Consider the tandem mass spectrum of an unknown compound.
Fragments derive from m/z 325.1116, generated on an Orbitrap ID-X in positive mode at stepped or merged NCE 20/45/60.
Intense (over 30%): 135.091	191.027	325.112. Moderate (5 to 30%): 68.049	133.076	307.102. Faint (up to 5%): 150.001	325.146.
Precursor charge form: [M+H]+
Monoisotopic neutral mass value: 324.1045
Can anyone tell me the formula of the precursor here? C17H17N4OS+
Which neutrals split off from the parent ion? H2O (water) to 307.102
Determine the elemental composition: C17H16N4OS
Functional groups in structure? amide; benzene ring; thiazole; pyrimidine
Suggested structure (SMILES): Cc1cc(C(=O)Nc2ccc3sc(C)nc3c2)nc(C2CC2)n1
What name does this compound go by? 2-Cyclopropyl-6-methyl-N-(2-methyl-1,3-benzothiazol-5-yl)pyrimidine-4-carboxamide
